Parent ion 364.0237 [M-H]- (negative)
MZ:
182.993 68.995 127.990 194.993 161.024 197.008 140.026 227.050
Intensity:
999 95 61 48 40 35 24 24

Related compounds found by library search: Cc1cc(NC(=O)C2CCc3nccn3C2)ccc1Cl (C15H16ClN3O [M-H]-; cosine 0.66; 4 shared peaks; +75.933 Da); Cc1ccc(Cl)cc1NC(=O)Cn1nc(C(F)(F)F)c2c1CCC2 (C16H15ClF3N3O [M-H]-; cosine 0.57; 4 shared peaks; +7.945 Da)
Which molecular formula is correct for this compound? C14H12Cl2F3N3O
Q: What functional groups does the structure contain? amide, benzene ring, pyrazole, trifluoromethyl, aryl chloride
Canonical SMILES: Cc1cccc(NC(=O)Cn2nc(C(F)(F)F)c(Cl)c2C)c1Cl
Chemical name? N-(2-chloro-3-methylphenyl)-2-[4-chloro-5-methyl-3-(trifluoromethyl)-1H-pyrazol-1-yl]acetamide
Which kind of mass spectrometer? Orbitrap ID-X
Collision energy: 60% (normalized)
